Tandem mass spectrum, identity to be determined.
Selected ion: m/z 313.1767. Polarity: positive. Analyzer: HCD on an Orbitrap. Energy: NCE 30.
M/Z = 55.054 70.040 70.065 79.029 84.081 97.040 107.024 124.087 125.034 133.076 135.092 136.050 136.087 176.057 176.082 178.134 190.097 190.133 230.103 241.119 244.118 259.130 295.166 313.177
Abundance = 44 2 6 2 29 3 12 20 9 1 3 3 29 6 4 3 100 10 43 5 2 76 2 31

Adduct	[M+H]+
Formula	C16H20N6O
Smiles	C(=O)(c1cnccn1)N1CCCCC1c1nncn1CC1CC1
Name	2-{2-[4-(CYCLOPROPYLMETHYL)-4H-1,2,4-TRIAZOL-3-YL]PIPERIDINE-1-CARBONYL}PYRAZINE
